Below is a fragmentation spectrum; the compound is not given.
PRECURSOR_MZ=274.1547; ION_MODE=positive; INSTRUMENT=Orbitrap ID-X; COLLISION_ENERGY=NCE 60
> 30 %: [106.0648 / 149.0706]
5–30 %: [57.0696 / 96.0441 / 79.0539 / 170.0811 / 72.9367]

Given [M+H]+, one obtains M = 274.1547 - 1.0073 = 273.1474 Da.
Of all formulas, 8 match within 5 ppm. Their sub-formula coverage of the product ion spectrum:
C15H19N3O2 -1.1 ppm, 93%
C10H20ClN7 +2.0 ppm, 61%
C8H19N9S -3.6 ppm, 61%
C8H16FN9O +4.5 ppm, 93%
Parsimony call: C15H19N3O2 (-1.1 ppm, RDBE 8) beats C8H16FN9O, which covers the fragments equally but needs more heteroatom kinds.
Identify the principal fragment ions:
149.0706 C8H9N2O+, loss of C7H11NO
106.0648 C7H8N+, loss of C8H12N2O2
57.0696 C4H9+, loss of C11H11N3O2; butyl cation
Observed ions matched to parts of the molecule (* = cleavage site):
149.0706 *C(=O)Nc1ncccc1CC
106.0648 *c1ncccc1CC
57.0696 *C(C)(C)C
The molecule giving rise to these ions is CCc1cccnc1NC(=O)c1cc(C(C)(C)C)on1 (C15H19N3O2).
